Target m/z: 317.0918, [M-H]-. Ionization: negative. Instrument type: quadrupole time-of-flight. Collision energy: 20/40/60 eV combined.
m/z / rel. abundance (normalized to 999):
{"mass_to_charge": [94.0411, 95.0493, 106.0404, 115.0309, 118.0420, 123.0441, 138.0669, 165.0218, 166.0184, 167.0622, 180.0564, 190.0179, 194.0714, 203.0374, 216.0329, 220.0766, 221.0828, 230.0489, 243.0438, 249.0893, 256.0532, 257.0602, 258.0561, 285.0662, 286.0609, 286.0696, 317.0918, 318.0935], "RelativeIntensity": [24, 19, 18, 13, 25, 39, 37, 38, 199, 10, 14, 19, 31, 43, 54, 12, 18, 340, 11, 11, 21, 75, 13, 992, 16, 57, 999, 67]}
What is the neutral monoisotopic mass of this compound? 318.0996. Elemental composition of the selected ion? C14H14ClN6O-. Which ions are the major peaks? 285.0662 C13H10ClN6-, 230.0489 C12H9ClN3-, 216.0329 C11H7ClN3-, 203.0374 C11H8ClN2-, 194.0714 C12H8N3-, 166.0184 C7H5ClN3-, 165.0218 C8H6ClN2-, 138.0669 C6H8N3O-. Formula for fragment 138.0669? C6H8N3O-. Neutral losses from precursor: CH4O (methanol) to 285.0662. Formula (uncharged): C14H15ClN6O. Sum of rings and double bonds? 10. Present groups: methoxy; aniline nitrogen; nitrile; pyridine; pyrrolidine; aryl chloride. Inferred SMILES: COC1CN(c2nc(C)c(C#N)cc2Cl)CC1c1c[nH]nn1. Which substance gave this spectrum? 5-chloro-6-[(3S,4S)-3-methoxy-4-(1H-1,2,3-triazol-4-yl)pyrrolidin-1-yl]-2-methylpyridine-3-carbonitrile.
